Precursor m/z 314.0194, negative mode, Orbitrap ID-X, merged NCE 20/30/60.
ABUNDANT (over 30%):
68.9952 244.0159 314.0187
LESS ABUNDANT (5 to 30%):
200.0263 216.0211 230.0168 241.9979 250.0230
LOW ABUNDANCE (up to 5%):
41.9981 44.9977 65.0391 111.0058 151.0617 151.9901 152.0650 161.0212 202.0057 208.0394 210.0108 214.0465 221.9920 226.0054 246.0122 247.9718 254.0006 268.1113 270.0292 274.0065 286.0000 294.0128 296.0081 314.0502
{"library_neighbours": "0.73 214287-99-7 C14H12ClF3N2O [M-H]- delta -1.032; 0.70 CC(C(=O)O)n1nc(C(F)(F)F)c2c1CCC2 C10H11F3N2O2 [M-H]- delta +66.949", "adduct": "[M-H]-", "neutral_mass": "315.0274", "candidate_formulas": "C11H6N7O3P (-0.9 ppm), C9H9N5O6S (-2.2 ppm), C14H9ClF3NO2 (-2.3 ppm), C7H9ClF3N7S (-4.4 ppm); 39 CHNOPSFCl formulas within 5 ppm", "formula": "C14H9ClF3NO2", "fragments": "270.0292 C13H8ClF3N-, 250.0230 C13H7ClF2N-, 244.0159 C13H7ClNO2-, 241.9979 C11H4ClF3N-, 230.0168 C13H6ClFN-, 216.0211 C12H7ClNO-, 200.0263 C12H7ClN-, 68.9952 CF3-", "diagnostic_ions": "41.9981 = cyanate", "np_class": "Alkaloids > Tryptophan alkaloids", "smiles": "C1CC1C#CC1(C(F)(F)F)OC(=O)Nc2ccc(Cl)cc21", "name": "efavirenz", "main_family": "Trichocomaceae"}
